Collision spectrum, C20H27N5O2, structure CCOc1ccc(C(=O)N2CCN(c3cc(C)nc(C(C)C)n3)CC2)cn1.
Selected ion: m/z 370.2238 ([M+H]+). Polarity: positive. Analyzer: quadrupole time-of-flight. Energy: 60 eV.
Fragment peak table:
122.024 100 C6H4NO2+
191.082 23 C10H11N2O2+
94.029 18 C5H4NO+
178.134 13 C10H16N3+
150.056 11 C8H8NO2+
164.119 6 C9H14N3+
136.095 6
162.103 5 C9H12N3+
